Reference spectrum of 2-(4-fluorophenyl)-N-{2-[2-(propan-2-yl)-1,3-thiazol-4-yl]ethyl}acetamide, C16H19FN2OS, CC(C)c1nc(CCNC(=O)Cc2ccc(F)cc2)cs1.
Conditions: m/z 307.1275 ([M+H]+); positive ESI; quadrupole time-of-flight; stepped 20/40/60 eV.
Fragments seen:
(83.029,0.04)
(85.011,0.11)
(109.045,0.43) (C7H6F+)
(127.045,0.04) (C6H9NS+)
(138.038,0.09)
(139.045,0.13) (C7H9NS+)
(142.069,0.22)
(154.069,0.61)
(171.096,0.18)
(307.128,1.00) (C16H20FN2OS+)
